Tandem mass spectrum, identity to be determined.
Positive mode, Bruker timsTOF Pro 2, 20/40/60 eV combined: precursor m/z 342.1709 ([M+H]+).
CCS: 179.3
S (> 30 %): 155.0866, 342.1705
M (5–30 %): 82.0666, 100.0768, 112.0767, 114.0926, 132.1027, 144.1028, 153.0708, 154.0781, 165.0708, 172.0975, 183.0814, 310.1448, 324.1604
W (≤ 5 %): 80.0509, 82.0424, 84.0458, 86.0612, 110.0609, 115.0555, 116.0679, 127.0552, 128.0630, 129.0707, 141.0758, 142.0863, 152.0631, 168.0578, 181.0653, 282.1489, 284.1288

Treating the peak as [M+H]+ leaves a neutral of 342.1709 - 1.0073 = 341.1636 Da.
Searched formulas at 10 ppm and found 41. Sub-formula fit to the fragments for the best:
C11H25FN5O4P +2.4 ppm, 91%
C10H24FN7O3S -2.7 ppm, 88%
C20H23NO4 +2.7 ppm, 98%
C10H21F2N7O4 +3.9 ppm, 88%
C18H20FN5O -4.6 ppm, 94%
Given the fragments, C20H23NO4 is the most plausible formula (+2.7 ppm; RDBE 10).
So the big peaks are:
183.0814 C13H11O+, loss of C7H13NO3
165.0708 C13H9+, loss of C7H15NO4
155.0866 C12H11+, loss of C8H13NO4
153.0708 C12H9+, loss of C8H15NO4
144.1028 C7H14NO2+, loss of C13H10O2
Q: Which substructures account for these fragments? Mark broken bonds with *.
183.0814 *COc1ccccc1-c1ccccc1
155.0866 *c1ccccc1-c1ccccc1
153.0708 *c1ccccc1-c1ccccc1
Match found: C20H23NO4 / COC1CC(CO)N(C(=O)COc2ccccc2-c2ccccc2)C1
